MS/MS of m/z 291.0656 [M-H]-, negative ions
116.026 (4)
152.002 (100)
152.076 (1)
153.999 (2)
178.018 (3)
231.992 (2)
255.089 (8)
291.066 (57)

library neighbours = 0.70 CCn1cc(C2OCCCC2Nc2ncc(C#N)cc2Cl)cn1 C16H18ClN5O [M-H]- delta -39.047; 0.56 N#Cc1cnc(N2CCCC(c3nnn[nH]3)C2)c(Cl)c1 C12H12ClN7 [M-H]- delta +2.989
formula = C13H13ClN4O2
neutral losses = ClH (hydrogen chloride) to 255.089
smiles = CC(C)N1C(=O)CC(Nc2ncc(C#N)cc2Cl)C1=O
instrument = Bruker timsTOF Pro 2
collision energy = 20 eV
ccs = 166.4
